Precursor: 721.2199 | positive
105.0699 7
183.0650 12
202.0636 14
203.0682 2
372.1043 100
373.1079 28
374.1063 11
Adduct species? [2M+Na]+
Molecular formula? C18H20FNO3S
Identify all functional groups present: amide, sulfone, benzene ring, aryl fluoride
Inferred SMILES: Cc1ccc(F)c(NC(=O)CCS(=O)(=O)Cc2cccc(C)c2)c1
Instrument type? Bruker timsTOF Pro 2
Which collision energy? 60 eV
Collision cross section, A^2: 258.6
